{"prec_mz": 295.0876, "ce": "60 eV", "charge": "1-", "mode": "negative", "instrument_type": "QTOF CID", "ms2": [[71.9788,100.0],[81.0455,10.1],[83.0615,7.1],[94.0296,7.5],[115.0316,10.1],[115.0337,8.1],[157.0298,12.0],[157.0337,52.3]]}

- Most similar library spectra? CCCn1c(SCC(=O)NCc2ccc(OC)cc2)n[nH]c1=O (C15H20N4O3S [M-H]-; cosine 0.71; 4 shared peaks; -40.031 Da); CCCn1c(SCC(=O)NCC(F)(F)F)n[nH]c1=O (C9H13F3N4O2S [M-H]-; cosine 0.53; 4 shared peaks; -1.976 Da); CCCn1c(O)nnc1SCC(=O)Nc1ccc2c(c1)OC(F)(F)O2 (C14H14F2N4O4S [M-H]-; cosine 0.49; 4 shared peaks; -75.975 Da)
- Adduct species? [M-H]-
- Formula: C12H16N4O3S
- PRECURSOR_FORMULA: C12H15N4O3S-
- Assigned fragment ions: 94.0296 C5H4NO-
- Identify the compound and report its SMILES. CCCn1c(O)nnc1SCC(=O)NCc1ccco1
- Library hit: N-[(furan-2-yl)methyl]-2-[(5-hydroxy-4-propyl-4H-1,2,4-triazol-3-yl)sulfanyl]acetamide
